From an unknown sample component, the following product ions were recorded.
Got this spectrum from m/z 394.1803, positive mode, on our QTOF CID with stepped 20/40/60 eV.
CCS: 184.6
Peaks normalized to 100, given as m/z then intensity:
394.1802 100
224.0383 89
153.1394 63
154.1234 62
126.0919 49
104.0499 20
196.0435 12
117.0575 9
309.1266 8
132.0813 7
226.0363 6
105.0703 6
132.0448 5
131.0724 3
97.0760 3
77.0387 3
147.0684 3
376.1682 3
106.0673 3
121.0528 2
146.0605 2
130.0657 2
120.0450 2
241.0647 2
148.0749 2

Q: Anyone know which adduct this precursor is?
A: [M+H]+
Q: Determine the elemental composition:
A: C19H27N3O4S
Q: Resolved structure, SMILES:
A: CCC(CCNC(=O)c1cccc(N2CCCS2(=O)=O)c1)N1CCCC1=O
Q: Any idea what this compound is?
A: 3-(1,1-dioxo-1lambda6,2-thiazolidin-2-yl)-N-[3-(2-oxopyrrolidin-1-yl)pentyl]benzamide
